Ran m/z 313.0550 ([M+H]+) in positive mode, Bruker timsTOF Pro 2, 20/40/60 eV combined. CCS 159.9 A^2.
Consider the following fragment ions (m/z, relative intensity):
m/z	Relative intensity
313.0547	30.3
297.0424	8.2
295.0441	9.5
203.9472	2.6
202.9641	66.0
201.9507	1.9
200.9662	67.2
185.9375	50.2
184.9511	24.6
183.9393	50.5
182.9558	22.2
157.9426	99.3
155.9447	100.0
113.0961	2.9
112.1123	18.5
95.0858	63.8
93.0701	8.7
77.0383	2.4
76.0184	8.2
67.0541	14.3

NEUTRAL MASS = 312.0473
FRAGMENTS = 200.9662 C6H6BrN2O+; 183.9393 C6H3BrNO+; 182.9558 C6H4BrN2+; 155.9447 C5H3BrN+; 95.0858 C7H11+
FORMULA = C13H17BrN2O2
SMILES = O=C(NC1CCCC1CCO)c1ncccc1Br
